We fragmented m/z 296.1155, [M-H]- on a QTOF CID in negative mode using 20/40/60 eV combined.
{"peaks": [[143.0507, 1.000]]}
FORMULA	C15H15N5O2
SMILES	O=C(Cn1cnnn1)NCCOc1cccc2ccccc12
